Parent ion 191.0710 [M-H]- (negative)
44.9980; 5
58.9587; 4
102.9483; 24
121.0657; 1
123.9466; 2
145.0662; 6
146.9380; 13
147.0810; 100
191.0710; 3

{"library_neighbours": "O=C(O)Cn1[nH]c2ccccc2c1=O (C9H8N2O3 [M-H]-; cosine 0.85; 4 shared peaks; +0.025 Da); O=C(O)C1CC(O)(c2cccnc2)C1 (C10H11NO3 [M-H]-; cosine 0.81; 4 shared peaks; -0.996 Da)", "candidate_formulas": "C11H12O3 (-1.9 ppm), C6H13ClN4O (+2.5 ppm), C5H13N4O2P (+3.5 ppm); 4 CHNOPSFCl formulas within 5 ppm", "formula": "C11H12O3", "neutral_losses": "CO2 (carbon dioxide) to 147.0810, CH2O2 (formic acid (or H2O + CO)) to 145.0662", "groups": "carboxylic acid; benzene ring", "smiles": "Cc1cc2c(cc1C)C(C(=O)O)CO2", "instrument": "Orbitrap ID-X", "collision_energy": "NCE 15/20/60 merged"}
